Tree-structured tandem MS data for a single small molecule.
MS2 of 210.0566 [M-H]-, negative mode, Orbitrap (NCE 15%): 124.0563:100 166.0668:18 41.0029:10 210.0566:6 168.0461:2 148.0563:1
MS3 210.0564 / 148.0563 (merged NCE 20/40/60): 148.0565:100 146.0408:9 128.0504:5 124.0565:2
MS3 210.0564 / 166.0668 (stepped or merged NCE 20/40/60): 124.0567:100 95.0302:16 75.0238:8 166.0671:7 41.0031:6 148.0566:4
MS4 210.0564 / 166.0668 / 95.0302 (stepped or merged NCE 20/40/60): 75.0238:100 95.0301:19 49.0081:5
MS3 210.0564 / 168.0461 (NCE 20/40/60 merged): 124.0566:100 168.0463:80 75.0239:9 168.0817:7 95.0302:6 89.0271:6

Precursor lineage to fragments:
C10H9FNO3-, minus CH2O3 gives C9H7FN-
C10H9FNO3-, minus CO2 gives C9H9FNO-, minus C3H5NO gives C6H4F-
C10H9FNO3-, minus C2H2O gives C8H7FNO2-
{"formula": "C10H10FNO3", "smiles": "CC(=O)N(C)c1c(F)cccc1C(=O)O"}
